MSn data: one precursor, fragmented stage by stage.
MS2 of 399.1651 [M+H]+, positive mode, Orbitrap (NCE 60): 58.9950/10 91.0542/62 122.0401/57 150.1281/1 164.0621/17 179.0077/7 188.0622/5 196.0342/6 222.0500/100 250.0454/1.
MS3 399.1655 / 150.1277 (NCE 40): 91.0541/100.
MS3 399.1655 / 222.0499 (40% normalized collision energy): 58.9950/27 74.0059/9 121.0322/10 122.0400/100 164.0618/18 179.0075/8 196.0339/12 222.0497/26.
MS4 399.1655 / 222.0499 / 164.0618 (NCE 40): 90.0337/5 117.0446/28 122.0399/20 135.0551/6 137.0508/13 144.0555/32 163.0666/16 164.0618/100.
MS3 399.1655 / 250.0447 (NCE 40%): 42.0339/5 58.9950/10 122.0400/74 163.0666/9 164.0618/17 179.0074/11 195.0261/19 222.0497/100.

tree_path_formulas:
C21H24FN4OS+, minus C11H8FN3OS gives C10H16N+
C21H24FN4OS+, minus C11H15NO gives C10H9FN3S+, minus C2H2S gives C8H7FN3+
C21H24FN4OS+, minus C10H15N gives C11H9FN3OS+
What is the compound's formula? C21H23FN4OS. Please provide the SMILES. c1(-c2ccccc2F)nc(SC(C)C(=O)NC(C)CCc2ccccc2)n[nH]1.
